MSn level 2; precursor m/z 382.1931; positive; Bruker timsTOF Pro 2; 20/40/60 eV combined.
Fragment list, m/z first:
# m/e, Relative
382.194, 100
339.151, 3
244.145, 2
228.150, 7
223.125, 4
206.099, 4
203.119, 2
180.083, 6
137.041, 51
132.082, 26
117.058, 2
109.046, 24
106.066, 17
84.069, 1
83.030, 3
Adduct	[M+H]+
Formula	C22H24FN3O2
Smiles	Cc1ccc(C(=O)N2CCN(C3CCc4ccccc4NC3=O)CC2)cc1F
Name	3-[4-(3-fluoro-4-methylbenzoyl)piperazin-1-yl]-2,3,4,5-tetrahydro-1H-1-benzazepin-2-one
